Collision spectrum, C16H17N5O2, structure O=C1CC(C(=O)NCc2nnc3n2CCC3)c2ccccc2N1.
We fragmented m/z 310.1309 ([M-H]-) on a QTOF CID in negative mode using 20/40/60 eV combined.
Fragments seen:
above 30% of base peak: 146.0612 [C9H8NO-], 310.1317 [C16H16N5O2-], 144.0457 [C9H6NO-]. 5-30%: 128.0510 [C9H6N-], 116.0499 [C8H6N-]. below 5%: 172.0391 [C10H6NO2-], 131.0379 [C6H3N4-], 118.0660 [C8H8N-].
Ion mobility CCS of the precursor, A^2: 169.6
